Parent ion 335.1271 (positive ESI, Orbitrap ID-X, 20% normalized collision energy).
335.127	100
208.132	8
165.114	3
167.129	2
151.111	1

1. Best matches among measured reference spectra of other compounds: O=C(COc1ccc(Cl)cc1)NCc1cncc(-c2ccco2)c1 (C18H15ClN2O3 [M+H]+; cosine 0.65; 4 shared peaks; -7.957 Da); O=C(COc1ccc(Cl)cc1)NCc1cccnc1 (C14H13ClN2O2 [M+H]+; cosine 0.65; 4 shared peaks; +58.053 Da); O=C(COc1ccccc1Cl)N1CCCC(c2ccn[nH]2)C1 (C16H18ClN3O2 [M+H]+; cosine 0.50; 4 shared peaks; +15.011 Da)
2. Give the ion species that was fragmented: [M+H]+
3. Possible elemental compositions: C16H19ClN4O2 (+0.5 ppm), C16H18F4O3 (+1.8 ppm), C14H20F6S (+2.5 ppm); 38 CHNOPSFCl formulas within 5 ppm
4. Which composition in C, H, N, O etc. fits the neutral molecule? C16H19ClN4O2
5. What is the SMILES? Cc1cc(CNC(=O)COc2ccc(Cl)cc2)nc(N(C)C)n1
